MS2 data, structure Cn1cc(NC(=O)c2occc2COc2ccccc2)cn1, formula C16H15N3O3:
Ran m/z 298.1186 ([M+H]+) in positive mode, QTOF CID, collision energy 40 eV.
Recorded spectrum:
109.029 <100> C6H5O2+
134.024 <23>
136.040 <26>
136.052 <95>
163.051 <28>
175.051 <17> C9H7N2O2+
187.051 <20> C10H7N2O2+
204.078 <41> C10H10N3O2+
